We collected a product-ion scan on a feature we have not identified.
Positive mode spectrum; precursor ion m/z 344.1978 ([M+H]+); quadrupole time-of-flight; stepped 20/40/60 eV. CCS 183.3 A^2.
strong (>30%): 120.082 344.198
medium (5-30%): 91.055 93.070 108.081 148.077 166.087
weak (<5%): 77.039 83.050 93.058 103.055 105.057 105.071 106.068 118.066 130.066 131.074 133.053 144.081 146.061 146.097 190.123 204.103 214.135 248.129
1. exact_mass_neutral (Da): 343.1896
2. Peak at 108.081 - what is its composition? C7H10N+
3. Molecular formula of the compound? C19H25N3O3
4. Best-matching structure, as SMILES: Cc1cc(C)n(Cc2cccc(NC(=O)COCC3CCCO3)c2)n1
